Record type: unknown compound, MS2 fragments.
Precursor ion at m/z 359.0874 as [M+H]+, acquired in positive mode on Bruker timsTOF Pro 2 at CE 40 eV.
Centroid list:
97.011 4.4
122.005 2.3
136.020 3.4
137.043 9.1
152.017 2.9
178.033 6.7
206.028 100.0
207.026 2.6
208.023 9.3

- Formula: C18H18N2O2S2
- Give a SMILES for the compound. O=C1CCSc2ccc(C(=O)N3CCCC3c3cccs3)cc2N1
